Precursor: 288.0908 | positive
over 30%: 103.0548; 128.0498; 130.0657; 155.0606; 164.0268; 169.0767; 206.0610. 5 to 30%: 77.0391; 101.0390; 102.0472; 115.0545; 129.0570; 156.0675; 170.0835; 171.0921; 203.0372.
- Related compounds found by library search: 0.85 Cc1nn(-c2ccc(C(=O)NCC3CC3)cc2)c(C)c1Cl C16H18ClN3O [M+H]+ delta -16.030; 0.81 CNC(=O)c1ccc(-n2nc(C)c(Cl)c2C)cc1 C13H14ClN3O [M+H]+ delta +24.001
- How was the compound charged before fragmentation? [M+H]+
- Neutral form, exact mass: 287.0825
- So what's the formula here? C15H14ClN3O
- Key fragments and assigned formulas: 169.0767 C11H9N2+; 156.0675 C10H8N2+; 155.0606 C10H7N2+; 130.0657 C9H8N+; 128.0498 C9H6N+
- Name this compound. 4-(4-chloro-3,5-dimethyl-1H-pyrazol-1-yl)-N-(prop-2-yn-1-yl)benzamide
- Please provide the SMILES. C#CCNC(=O)c1ccc(-n2nc(C)c(Cl)c2C)cc1
- MS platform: Bruker timsTOF Pro 2
- Energy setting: 60 eV
